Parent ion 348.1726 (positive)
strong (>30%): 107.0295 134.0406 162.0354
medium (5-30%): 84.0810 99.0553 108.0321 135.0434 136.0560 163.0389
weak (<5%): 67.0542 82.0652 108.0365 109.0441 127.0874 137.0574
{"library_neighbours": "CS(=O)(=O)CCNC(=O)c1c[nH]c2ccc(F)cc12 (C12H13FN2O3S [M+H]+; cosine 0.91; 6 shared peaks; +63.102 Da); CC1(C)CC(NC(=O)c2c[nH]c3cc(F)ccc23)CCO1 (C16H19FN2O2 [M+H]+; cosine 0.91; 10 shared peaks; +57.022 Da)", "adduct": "[M+H]+", "candidate_formulas": "C10H24ClF2N7O2 (+1.5 ppm), C18H22FN3O3 (+2.3 ppm), C15H27Cl2N5 (+2.8 ppm), C10H27ClFN7OS (-4.9 ppm), C15H23F6NO (-8.8 ppm); 51 CHNOPSFCl formulas within 10 ppm", "formula": "C18H22FN3O3", "diagnostic_ions": "109.0441 = fluorobenzyl; 84.0810 = tetrahydropyridinium (piperidine type)", "groups": "amide, carbamate, benzene ring, indole, piperidine, aryl fluoride", "smiles": "[nH]1c(C(=O)NC2CCN(C(=O)OC(C)C)CC2)cc2c(F)cccc12", "instrument": "Bruker timsTOF Pro 2", "collision_energy": "60 eV", "ccs": "185.1"}
